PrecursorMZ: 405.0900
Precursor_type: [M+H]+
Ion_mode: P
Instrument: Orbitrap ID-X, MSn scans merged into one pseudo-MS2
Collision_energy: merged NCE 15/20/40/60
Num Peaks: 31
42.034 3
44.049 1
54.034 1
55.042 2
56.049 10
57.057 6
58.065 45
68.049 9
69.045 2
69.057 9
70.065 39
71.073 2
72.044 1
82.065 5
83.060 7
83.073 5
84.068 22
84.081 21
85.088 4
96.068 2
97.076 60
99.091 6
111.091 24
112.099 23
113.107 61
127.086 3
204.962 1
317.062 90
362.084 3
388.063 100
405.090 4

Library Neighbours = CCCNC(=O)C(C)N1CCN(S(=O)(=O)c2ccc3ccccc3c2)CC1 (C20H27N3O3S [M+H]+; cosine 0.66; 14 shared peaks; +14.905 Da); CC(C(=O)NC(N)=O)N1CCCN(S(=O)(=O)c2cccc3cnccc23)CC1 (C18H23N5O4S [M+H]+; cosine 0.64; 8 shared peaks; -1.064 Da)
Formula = C14H20N4O6S2
Neutral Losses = H3N (ammonia) to 388.063
Smiles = s1cc(C(=O)OC)cc1S(=O)(=O)N1CCN(C(C)C(=O)NC(N)=O)CC1
